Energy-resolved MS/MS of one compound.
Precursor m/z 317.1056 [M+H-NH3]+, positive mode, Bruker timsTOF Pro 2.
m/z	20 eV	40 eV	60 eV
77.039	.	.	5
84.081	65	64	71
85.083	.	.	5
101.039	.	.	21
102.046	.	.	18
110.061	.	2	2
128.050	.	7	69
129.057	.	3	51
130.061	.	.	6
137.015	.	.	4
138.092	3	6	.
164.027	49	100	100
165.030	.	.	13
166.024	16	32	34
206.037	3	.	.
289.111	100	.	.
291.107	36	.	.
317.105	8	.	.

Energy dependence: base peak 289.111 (C16H18ClN2O+) at low CE -> 164.027 (C9H7ClN+) at high CE.
formula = C17H20ClN3O2
name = 1-[3-(5-chloro-1H-indol-1-yl)propanoyl]piperidine-2-carboxamide
smiles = NC(=O)C1CCCCN1C(=O)CCn1ccc2cc(Cl)ccc21
